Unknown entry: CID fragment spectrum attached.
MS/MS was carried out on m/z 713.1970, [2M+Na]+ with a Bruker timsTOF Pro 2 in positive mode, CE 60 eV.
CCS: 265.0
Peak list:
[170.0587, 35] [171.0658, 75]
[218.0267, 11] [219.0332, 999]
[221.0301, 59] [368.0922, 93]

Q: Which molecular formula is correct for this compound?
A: C18H19NO4S
Q: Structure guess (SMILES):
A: Cc1ccc(NC(=O)CS(=O)Cc2cccc3c2OCCO3)cc1
